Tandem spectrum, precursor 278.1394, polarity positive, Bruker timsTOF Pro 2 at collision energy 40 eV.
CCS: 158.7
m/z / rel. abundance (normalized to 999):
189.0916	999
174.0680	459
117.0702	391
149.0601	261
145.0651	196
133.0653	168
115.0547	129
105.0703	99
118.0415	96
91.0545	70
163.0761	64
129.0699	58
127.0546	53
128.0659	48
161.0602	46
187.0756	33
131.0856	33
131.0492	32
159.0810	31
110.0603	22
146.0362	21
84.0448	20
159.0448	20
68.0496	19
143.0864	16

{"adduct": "[M+H]+", "neutral_mass": "277.1314", "fragments": "189.0916 C12H13O2+; 174.0680 C11H10O2+; 149.0601 C9H9O2+; 145.0651 C10H9O+; 133.0653 C9H9O+; 117.0702 C9H9+; 115.0547 C9H7+; 105.0703 C8H9+", "diagnostic_ions": "91.0545 = benzyl/tropylium", "formula": "C15H19NO4", "rdbe": "7", "smiles": "O=C(O)CCN1CCCC1c1cccc2c1OCCO2"}
